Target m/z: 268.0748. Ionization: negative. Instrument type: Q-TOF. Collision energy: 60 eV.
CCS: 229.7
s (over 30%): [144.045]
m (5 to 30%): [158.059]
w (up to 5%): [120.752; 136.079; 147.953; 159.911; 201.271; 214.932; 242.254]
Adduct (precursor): [M-H]-
Mass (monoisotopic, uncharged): 269.0819
Give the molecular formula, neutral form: C13H16ClNO3
Loss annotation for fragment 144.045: C4H9ClO2
Please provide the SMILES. Cc1c(Cl)cccc1C(=O)NC(C(=O)O)C(C)C
